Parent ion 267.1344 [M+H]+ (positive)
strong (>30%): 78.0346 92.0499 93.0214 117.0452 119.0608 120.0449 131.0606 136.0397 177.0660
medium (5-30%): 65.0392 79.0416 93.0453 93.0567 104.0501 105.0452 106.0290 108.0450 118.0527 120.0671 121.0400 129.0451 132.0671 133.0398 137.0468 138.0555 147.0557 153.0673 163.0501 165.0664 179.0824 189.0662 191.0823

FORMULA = C13H18N2O4
PRECURSOR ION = C13H19N2O4+
GROUPS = ester, methoxy, pyridine, morpholine
SMILES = n1cc(C(=O)OC)ccc1N1CCOC(COC)C1
INSTRUMENT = Bruker timsTOF Pro 2
COLLISION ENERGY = 60 eV
CCS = 158.8
